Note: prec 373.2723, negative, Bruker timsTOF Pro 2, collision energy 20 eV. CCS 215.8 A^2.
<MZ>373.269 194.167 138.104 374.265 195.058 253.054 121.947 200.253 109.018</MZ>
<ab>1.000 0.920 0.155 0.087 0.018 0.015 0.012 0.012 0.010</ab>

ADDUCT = [M-H]-
FORMULA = C20H34N6O
FRAGMENTS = 194.167 C11H20N3-, 138.104 C7H12N3-
NAME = 3-(1,3-di-tert-butyl-1H-pyrazol-5-yl)-1-[1-(1-ethyl-1H-pyrazol-4-yl)propyl]urea
SMILES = CCC(NC(=O)Nc1cc(C(C)(C)C)nn1C(C)(C)C)c1cnn(CC)c1
